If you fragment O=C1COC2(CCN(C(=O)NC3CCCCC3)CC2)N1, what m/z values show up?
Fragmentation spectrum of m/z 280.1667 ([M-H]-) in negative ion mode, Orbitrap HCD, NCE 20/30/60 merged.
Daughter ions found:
big peaks (30-100%): [155.0819 [C7H11N2O2-]]
mid-size peaks (5-30%): [68.0500 [C4H6N-]	96.0449 [C5H6NO-]	126.0554 [C6H8NO2-]]
small peaks (0-5%): [52.0187 [C3H2N-]	97.0766 [C5H9N2-]	108.0449 [C6H6NO-]	280.1666 [C14H22N3O3-]]
